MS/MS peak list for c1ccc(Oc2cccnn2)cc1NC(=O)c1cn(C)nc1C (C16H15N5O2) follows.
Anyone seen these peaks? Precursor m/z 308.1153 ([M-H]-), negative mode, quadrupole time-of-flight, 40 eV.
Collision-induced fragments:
80.0389: 10
95.0263: 100
95.0622: 78
130.0294: 3
134.0246: 49
158.0254: 11
159.0191: 4
169.0406: 8
184.0516: 13
185.0328: 5
186.0682: 31
197.0584: 4
212.0451: 8
212.0520: 5
254.0935: 3
308.1145: 5
Ion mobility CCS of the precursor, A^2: 180.2
